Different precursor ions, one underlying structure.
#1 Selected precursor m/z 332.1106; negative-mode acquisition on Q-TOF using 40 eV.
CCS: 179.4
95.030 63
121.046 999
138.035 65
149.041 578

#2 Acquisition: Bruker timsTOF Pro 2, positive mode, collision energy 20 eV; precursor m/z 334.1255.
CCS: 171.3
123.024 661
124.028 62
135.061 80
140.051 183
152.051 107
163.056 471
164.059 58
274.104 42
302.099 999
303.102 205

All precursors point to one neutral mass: 333.1179 from 332.1106 as [M-H]-, 333.1182 from 334.1255 as [M+H]+.
1. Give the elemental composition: C18H17F2NO3
2. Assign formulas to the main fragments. from the [M-H]- precursor, 149.041 C9H6FO-, 121.046 C8H6F-, 95.030 C6H4F-
3. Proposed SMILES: c1cc(CC(CNC(=O)c2ccc(F)cc2)C(=O)OC)ccc1F
